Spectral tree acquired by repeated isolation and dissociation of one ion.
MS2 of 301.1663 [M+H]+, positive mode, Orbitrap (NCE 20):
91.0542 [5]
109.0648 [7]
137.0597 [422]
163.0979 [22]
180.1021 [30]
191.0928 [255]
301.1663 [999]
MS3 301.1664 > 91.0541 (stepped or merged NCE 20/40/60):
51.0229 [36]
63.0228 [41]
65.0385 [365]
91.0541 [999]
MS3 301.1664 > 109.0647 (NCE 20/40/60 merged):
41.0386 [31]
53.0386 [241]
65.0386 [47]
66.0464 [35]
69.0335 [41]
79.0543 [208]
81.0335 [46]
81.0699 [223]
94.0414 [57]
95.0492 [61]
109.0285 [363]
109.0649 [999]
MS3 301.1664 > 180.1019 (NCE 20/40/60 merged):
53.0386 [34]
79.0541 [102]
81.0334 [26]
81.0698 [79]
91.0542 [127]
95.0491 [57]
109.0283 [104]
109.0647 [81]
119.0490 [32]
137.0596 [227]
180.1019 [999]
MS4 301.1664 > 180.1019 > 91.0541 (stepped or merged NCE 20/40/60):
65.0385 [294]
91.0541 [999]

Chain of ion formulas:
C16H21N4O2+ -(C9H14N4O2)-> C7H7+
C16H21N4O2+ -(C9H12N4O)-> C7H9O+
C16H21N4O2+ -(C6H7N3)-> C10H14NO2+ -(C3H7NO2)-> C7H7+
Formula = C16H20N4O2
Smiles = CC(C)c1ccoc1C(=O)N1CCN(c2cccnn2)CC1
